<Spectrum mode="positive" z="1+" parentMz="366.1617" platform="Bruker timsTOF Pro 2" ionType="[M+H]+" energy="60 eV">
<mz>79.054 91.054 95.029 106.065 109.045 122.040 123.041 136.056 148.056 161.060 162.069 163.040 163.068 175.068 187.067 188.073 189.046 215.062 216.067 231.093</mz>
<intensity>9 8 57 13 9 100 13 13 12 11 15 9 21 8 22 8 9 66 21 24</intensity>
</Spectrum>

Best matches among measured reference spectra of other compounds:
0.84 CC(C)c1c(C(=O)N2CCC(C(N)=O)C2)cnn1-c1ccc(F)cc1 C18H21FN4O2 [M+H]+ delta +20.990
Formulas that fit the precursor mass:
C15H28ClN3O3S (+1.2 ppm), C21H20FN3O2 (+1.3 ppm), C11H18F3N9O2 (+2.4 ppm), C15H28ClF4NS (-6.3 ppm), C26H20FN (-9.7 ppm); 75 CHNOPSFCl formulas within 10 ppm
Anyone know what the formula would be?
C21H20FN3O2
Ion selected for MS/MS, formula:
C21H21FN3O2+
Is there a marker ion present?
109.045 = fluorobenzyl, 91.054 = benzyl/tropylium
Which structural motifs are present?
amide; benzene ring; pyrazole; aryl fluoride
Enter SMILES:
CC(C)c1c(C(=O)Nc2ccc3c(c2)COC3)cnn1-c1ccc(F)cc1
